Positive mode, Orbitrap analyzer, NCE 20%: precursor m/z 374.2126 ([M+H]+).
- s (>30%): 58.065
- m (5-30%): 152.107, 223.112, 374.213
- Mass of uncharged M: 373.2042
- Molecular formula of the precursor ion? C25H28NO2+
- Assigned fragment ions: 223.112 C16H15O+, 152.107 C9H14NO+, 58.065 C3H8N+
- Any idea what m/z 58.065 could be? C3H8N+
- How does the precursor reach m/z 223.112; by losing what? C9H13NO
- What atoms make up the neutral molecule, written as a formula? C25H27NO2
- Anyone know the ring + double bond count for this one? 13
- Any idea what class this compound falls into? Stilbenes
- Compound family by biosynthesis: Shikimates and Phenylpropanoids; Flavonoids; Chalcones
- Functional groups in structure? phenol, secondary amine, benzene ring
- Record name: Endoxifen
- Proposed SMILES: CCC(=C(c1ccc(O)cc1)c1ccc(OCCNC)cc1)c1ccccc1
